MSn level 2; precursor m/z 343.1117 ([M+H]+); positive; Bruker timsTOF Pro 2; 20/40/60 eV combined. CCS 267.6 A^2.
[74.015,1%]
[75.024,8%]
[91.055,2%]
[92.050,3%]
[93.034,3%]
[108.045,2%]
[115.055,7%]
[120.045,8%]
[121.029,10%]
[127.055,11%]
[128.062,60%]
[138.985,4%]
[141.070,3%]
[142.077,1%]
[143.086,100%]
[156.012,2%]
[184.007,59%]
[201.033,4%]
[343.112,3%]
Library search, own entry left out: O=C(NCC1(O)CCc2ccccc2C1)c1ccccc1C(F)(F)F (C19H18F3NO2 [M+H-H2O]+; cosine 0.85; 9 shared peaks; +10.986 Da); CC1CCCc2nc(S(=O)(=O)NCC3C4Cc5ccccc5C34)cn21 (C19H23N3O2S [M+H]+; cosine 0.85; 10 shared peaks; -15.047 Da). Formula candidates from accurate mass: C18H18N2O3S (+1.8 ppm), C11H12F6N6 (+4.9 ppm), C13H24FO5PS (-6.4 ppm); 87 CHNOPSFCl formulas within 10 ppm. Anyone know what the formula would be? C18H18N2O3S. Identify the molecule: N-{1H,1aH,2H,3H,7bH-cyclopropa[a]naphthalen-1-yl}-4-sulfamoylbenzamide. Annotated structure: NS(=O)(=O)c1ccc(C(=O)NC2C3CCc4ccccc4C32)cc1.
